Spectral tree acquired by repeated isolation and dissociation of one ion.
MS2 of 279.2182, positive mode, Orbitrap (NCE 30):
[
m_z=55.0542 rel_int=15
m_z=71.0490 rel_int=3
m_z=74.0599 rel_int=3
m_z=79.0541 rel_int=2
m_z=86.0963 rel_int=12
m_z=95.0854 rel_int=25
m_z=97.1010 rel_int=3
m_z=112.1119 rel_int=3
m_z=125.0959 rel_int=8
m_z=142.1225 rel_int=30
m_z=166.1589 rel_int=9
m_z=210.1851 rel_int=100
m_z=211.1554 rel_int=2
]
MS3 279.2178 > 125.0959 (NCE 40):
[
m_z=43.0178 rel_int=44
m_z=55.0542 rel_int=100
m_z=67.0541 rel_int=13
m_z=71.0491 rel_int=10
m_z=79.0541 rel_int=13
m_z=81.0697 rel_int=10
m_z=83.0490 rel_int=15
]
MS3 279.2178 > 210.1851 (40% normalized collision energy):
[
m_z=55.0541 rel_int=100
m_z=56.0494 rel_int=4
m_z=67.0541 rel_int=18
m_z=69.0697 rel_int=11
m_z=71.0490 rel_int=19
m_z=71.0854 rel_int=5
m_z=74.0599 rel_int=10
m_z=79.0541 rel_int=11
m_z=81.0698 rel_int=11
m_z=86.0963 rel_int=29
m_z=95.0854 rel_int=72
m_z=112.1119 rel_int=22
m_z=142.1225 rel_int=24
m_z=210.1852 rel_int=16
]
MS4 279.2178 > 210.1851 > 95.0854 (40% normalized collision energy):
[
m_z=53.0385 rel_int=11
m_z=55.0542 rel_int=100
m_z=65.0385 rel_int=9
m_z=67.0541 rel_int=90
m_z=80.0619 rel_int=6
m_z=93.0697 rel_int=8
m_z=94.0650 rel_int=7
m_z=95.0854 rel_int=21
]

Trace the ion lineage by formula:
C15H27N4O+ -(C7H14N4)-> C8H13O+
C15H27N4O+ -(C2H3N3)-> C13H24NO+ -(C6H13NO)-> C7H11+
What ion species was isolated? [M+H]+
Give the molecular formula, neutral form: C15H26N4O
Annotated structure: CC(NC1CCOC2(CCC2)C1)C(C)(C)n1cncn1
